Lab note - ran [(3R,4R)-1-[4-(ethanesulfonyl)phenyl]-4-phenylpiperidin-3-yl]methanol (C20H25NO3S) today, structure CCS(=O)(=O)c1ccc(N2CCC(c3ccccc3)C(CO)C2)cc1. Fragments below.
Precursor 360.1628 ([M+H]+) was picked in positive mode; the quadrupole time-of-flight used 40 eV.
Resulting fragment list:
212.074	100 C10H14NO2S+
238.090	24 C12H16NO2S+
184.043	16 C8H10NO2S+
145.089	8 C10H11N+
198.059	8 C9H12NO2S+
144.081	7 C10H10N+
119.074	7 C8H9N+
196.043	6 C9H10NO2S+
106.066	4 C7H8N+
210.059	3 C10H12NO2S+
117.071	3 C9H9+
342.154	2 C20H24NO2S+
